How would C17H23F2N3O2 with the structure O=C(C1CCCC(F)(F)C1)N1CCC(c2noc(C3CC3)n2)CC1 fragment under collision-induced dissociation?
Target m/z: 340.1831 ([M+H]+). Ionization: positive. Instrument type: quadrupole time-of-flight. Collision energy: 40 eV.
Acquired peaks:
intense, above 30% of base peak: 99.0607 [C6H8F+], 126.1028 [C6H12N3+], 194.1295
moderate, 5-30%: 79.0540 [C6H7+], 82.0655 [C5H8N+], 109.0763 [C6H9N2+], 127.0873, 320.1780 [C17H23FN3O2+]
faint, below 5%: 77.0387 [C6H5+], 119.0669 [C6H9F2+]
CCS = 180.2
